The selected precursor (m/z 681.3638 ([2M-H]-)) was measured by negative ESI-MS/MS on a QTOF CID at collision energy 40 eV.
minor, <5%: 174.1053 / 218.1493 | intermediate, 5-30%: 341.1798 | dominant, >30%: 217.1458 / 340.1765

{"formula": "C18H23N5O2", "smiles": "c1(C2CC2)n[nH]c(C2CN(C(=O)Cc3cc(C)on3)CC2C2CC2)n1"}
